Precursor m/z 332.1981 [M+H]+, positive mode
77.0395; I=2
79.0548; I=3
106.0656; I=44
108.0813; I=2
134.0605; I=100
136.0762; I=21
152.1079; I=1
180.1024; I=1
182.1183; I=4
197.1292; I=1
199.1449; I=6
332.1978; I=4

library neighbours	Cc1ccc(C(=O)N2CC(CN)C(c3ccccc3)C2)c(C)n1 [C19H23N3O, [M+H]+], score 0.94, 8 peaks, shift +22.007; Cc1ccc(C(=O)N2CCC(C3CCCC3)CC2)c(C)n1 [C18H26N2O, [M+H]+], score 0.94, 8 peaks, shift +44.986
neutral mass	331.1896
formula	C18H25N3O3
smiles	Cc1ccc(C(=O)N2CCC(C3OCCC3C(N)=O)CC2)c(C)n1
instrument	Bruker timsTOF Pro 2
collision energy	40 eV
ccs	182.9
